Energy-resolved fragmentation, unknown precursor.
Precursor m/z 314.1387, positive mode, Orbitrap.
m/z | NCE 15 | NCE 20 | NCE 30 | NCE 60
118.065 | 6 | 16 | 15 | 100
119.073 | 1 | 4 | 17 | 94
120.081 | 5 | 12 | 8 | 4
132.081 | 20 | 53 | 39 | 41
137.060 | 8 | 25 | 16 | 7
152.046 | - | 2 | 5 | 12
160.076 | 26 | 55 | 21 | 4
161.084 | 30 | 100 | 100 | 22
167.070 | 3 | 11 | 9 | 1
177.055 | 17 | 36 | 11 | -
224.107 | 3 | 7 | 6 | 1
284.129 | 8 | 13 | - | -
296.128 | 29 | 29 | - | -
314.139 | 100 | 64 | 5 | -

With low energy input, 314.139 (C18H20NO4+) is the prominent product ion; with high energy input, 118.065 (C8H8N+) is.
Note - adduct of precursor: [M+H]+. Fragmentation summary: 296.128 C18H18NO3+; 284.129 C17H18NO3+; 177.055 C10H9O3+; 167.070 C9H11O3+; 161.084 C10H11NO+; 160.076 C10H10NO+; 152.046 C8H8O3+; 137.060 C8H9O2+. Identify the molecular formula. C18H19NO4. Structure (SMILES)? COc1cc(CO)ccc1OCC(=O)N1CCc2ccccc21.
